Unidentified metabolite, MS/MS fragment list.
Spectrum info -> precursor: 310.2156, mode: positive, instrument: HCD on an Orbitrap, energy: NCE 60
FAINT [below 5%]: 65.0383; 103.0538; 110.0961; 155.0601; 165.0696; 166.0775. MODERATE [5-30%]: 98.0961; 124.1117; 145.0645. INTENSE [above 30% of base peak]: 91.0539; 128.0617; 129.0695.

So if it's [M+H]+, the molecule itself is 310.2156 - 1.0073 = 309.2083 Da.
8 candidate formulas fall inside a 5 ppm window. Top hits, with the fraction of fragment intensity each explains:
C16H27F4N +1.2 ppm, 6%
C14H24FN7 +1.9 ppm, 94%
C21H27NO -3.0 ppm, 99%
m/z 145.0645 fits C21H27NO (as C10H9O+) and rules out C14H24FN7.
The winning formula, C21H27NO, shows a -3.0 ppm deviation and RDBE 9.
So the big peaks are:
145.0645 C10H9O+, loss of C11H19N
129.0695 C10H9+, loss of C11H19NO
128.0617 C10H8+, loss of C11H20NO
124.1117 C8H14N+, loss of C13H14O
103.0538 C8H7+, loss of C13H21NO
98.0961 C6H12N+, loss of C15H16O
91.0539 C7H7+, loss of C14H21NO
Pieces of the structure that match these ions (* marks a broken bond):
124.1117 *CCCN1CCCCC1
98.0961 *CN1CCCCC1
What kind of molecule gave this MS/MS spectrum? Benzene and substituted derivatives / Diphenylmethanes
Annotated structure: Diphenidol (C21H27NO), OC(CCCN1CCCCC1)(c1ccccc1)c1ccccc1
